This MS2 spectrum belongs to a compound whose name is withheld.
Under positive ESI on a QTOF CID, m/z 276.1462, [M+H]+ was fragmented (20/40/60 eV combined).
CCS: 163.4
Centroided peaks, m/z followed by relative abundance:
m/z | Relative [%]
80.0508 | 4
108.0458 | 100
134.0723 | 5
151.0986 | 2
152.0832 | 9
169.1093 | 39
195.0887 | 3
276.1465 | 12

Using [M+H]+, the arithmetic 276.1462 - 1.0073 gives 275.1389 Da for M.
Within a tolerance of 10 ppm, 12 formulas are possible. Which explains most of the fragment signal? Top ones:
C10H18FN5O3 -1.6 ppm, 100%
C13H17N5O2 +2.5 ppm, 100%
C11H22N3O3P -3.5 ppm, 100%
C7H19F2N5O4 -5.8 ppm, 95%
Equal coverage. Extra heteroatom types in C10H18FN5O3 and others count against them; C13H17N5O2 stands (+2.5 ppm, RDBE 8).
Proposed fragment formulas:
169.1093 C7H13N4O+, loss of C6H5NO
152.0832 C7H10N3O+, loss of C6H8N2O
134.0723 C7H8N3+, loss of C6H10N2O2
108.0458 C6H6NO+, loss of C7H12N4O
80.0508 C5H6N+, loss of C8H12N4O2
Structural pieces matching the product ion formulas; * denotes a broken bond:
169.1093 *NCC1CCC(c2ncn[nH]2)O1
152.0832 *CC1CCC(c2ncn[nH]2)O1
108.0458 *C(=O)c1cc[nH]c1C
80.0508 *c1cc[nH]c1C
The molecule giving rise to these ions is Cc1[nH]ccc1C(=O)NCC1CCC(c2ncn[nH]2)O1 (C13H17N5O2).
